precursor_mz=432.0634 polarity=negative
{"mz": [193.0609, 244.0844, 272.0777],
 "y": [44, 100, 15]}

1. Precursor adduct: [M-H]-
2. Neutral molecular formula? C19H17Cl2N5O3
3. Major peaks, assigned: 272.0777 C12H10N5O3-, 244.0844 C11H10N5O2-
4. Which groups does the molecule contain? benzene ring, furan, imidazole, pyrimidine, aryl chloride
5. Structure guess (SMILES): Cn1c(=O)c2c(nc(NCc3ccco3)n2Cc2ccc(Cl)cc2Cl)n(C)c1=O
6. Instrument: Orbitrap ID-X
7. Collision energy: NCE 60%
